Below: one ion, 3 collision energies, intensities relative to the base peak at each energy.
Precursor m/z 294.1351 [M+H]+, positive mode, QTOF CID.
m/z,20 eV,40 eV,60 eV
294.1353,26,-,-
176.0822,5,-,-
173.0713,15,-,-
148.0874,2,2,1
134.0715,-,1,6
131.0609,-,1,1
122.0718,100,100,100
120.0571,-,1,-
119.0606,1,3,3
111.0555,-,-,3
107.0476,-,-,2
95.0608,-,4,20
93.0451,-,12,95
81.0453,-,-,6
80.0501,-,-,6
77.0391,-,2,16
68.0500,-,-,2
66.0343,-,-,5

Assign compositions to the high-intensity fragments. 173.0713 C10H9N2O+, 122.0718 C6H8N3+, 95.0608 C5H7N2+, 93.0451 C5H5N2+, 77.0391 C6H5+
Which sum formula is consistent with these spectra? C16H15N5O
Predicted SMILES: Cc1cnc(N2CC(c3nc(-c4ccccc4)no3)C2)nc1
